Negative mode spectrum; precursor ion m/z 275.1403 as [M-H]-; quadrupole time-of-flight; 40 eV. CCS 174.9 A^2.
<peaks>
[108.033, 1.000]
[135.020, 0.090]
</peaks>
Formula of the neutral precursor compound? C15H20N2O3
Assign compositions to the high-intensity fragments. 135.020 C6H3N2O2-; 108.033 C5H4N2O-
Detected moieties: amide; alcohol; pyridine
Structure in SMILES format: O=C(Nc1ccc(OC2CCCC2)nc1)C(O)C1CC1
Structure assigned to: N-[6-(cyclopentyloxy)pyridin-3-yl]-2-cyclopropyl-2-hydroxyacetamide
